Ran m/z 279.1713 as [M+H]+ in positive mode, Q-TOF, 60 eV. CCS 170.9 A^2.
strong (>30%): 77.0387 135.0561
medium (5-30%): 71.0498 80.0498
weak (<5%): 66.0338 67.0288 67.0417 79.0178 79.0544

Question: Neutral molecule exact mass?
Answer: 278.1630
Question: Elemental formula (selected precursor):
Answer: C15H23N2O3+
Question: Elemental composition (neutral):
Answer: C15H22N2O3
Question: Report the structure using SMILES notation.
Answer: C(=O)(OC1CCOC1)c1cc(C2CC2)n(C(C)(C)C)n1
